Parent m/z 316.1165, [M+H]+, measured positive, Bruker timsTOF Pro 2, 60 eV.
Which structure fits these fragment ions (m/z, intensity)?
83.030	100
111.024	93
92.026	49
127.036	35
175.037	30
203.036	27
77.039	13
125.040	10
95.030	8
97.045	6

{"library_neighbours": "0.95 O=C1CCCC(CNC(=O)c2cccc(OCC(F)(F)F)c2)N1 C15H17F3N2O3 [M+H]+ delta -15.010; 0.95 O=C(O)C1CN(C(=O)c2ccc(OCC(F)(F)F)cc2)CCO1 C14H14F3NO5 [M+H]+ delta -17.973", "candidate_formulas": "C18H18FNOS (-0.3 ppm), C8H16F3N7OS (+1.0 ppm), C15H16F3NO3 (+3.2 ppm), C13H18F5NS (+3.8 ppm), C9H17F3N5O2P (+6.4 ppm); 47 CHNOPSFCl formulas within 10 ppm", "formula": "C15H16F3NO3", "fragments": "175.037 C8H6F3O+, 127.036 C7H5F2+, 92.026 C6H4O+", "smiles": "O=C(c1cccc(OCC(F)(F)F)c1)N1CC2(CCOC2)C1", "name": "2-[3-(2,2,2-trifluoroethoxy)benzoyl]-6-oxa-2-azaspiro[3.4]octane"}
